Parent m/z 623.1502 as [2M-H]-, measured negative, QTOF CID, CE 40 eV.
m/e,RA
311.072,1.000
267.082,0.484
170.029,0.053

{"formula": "C13H16N2O5S", "precursor_ion": "C26H31N4O10S2-", "fragments": "170.029 C7H8NO2S-", "rdbe": "7", "groups": "carboxylic acid, amide, sulfonamide, benzene ring, pyrrolidine", "smiles": "CNS(=O)(=O)c1ccc(C(=O)N2CCC(C(=O)O)C2)cc1"}
